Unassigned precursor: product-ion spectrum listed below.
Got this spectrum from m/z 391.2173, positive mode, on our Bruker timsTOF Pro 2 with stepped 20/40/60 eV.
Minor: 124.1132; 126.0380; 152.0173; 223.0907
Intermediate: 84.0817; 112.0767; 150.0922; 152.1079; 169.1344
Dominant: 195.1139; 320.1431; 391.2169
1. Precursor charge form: [M+H]+
2. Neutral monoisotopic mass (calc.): 390.2089
3. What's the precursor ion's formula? C20H31N4O2S+
4. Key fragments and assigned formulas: 320.1431 C16H22N3O2S+, 195.1139 C10H15N2O2+, 150.0922 C9H12NO+
5. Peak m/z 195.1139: C10H15N2O2+
6. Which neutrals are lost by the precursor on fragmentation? C4H9N (pyrrolidine) to 320.1431
7. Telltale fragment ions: 84.0817 = tetrahydropyridinium (piperidine type)
8. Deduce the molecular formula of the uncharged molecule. C20H30N4O2S
9. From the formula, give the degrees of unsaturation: 8
10. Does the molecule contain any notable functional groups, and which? lactam; tertiary amine; urea; piperidine; pyrrolidine; thiophene
11. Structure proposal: C1CCN(C(=O)NCC(c2cccs2)N2CCCC2)C(C2CNC(=O)C2)C1
